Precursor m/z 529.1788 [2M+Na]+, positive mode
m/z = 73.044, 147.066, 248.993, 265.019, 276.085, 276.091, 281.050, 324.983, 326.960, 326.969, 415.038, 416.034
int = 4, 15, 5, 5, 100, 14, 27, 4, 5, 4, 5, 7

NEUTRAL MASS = 253.0950
FORMULA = C12H15NO5
FRAGMENTS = 276.085 C12H15NNaO5+
SMILES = OC(=O)CC1COCCN1C(=O)c1occc1C
NAME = 2-[4-(3-methylfuran-2-carbonyl)morpholin-3-yl]acetic acid
INSTRUMENT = Bruker timsTOF Pro 2
COLLISION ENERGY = stepped 20/40/60 eV
CCS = 218.0
